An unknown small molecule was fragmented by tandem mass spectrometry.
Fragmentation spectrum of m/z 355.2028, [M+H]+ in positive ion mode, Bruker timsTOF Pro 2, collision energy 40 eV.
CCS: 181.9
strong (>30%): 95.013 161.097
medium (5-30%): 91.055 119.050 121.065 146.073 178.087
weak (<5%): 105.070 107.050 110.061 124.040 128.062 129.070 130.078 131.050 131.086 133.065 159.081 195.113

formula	C21H26N2O3
smiles	COc1cccc2c1CCC(NC1CCN(C(=O)c3ccoc3)CC1)C2
